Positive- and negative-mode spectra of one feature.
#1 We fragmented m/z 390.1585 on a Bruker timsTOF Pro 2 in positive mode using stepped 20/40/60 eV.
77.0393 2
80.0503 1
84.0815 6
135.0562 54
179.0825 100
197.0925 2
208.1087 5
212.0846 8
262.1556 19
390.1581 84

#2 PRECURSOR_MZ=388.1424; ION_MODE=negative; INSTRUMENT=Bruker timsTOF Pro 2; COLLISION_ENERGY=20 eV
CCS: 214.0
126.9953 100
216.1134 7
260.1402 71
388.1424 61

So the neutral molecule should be 389.1512 from 390.1585 as [M+H]+; 389.1497 from 388.1424 as [M-H]-.
Q: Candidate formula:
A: C20H24ClN3O3
Q: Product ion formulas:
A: from the [M+H]+ precursor, 262.1556 C14H20N3O2+; 212.0846 C11H15ClNO+; 208.1087 C10H14N3O2+; 84.0815 C5H10N+
Q: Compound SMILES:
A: CC1Cc2c(C(=O)N3CCC(Oc4ccccc4Cl)CC3)n[nH]c2C(C)O1
